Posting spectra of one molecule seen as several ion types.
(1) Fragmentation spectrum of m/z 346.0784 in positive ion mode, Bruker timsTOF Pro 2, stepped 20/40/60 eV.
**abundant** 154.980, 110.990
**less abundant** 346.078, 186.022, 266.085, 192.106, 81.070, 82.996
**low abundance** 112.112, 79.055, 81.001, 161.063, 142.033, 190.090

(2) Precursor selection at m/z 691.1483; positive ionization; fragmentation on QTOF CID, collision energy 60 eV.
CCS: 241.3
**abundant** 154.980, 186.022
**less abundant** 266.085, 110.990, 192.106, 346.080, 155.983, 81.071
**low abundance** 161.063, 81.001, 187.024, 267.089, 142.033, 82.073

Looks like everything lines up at 345.0711 from 346.0784 as [M+H]+; 345.0705 from 691.1483 as [2M+H]+ neutral.
{"formula": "C14H19NO5S2", "fragments": "from the [M+H]+ precursor, 266.085 C13H16NO3S+, 192.106 C8H18NO2S+, 186.022 C7H8NO3S+, 154.980 C6H3O3S+, 110.990 C5H3OS+", "smiles": "CN(C(=O)c1ccc(C(=O)O)s1)C1CCCCC1S(C)(=O)=O"}
